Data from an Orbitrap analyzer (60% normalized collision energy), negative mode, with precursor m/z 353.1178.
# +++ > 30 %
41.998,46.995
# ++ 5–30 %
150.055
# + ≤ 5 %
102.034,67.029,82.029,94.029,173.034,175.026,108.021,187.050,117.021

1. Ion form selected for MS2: [M-H]-
2. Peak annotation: 46.995 CH3S-; 41.998 CNO-
3. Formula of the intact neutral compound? C16H22N2O5S
4. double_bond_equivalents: 7
5. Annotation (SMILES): COC(=O)C(CCSC)NC(=O)CNC(=O)c1ccc(OC)cc1
6. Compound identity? methyl N-((4-methoxyphenyl)carbonyl)glycylmethioninate
